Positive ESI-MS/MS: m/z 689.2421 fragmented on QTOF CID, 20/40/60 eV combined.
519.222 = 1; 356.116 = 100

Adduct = [2M+Na]+
Formula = C15H19N5O2S
Precursor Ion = C30H38N10NaO4S2+
Rdbe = 9
